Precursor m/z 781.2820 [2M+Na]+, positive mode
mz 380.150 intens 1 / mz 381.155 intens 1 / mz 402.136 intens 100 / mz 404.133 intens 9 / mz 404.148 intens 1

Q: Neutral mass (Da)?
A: 379.1453
Q: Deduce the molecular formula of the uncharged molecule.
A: C19H25NO5S
Q: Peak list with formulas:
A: 402.136 C19H25NNaO5S+
Q: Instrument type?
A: Bruker timsTOF Pro 2
Q: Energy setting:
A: 40 eV
Q: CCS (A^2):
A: 276.8
